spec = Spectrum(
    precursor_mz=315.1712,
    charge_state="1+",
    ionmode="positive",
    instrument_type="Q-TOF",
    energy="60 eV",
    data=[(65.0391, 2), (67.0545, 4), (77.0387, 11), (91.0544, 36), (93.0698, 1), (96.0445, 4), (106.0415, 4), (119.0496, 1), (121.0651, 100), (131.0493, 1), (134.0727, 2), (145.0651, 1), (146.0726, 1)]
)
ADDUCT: [M+H]+
NEUTRAL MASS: 314.1630
PRECURSOR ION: C18H23N2O3+
FRAGMENTS: 121.0651 C8H9O+; 91.0544 C7H7+; 77.0387 C6H5+
DIAGNOSTIC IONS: 77.0387 = phenyl
FORMULA: C18H22N2O3
RDBE: 9
GROUPS: amide; methoxy; benzene ring
SMILES: COc1cccc(C2(C(=O)NCc3cc(C)no3)CCCC2)c1
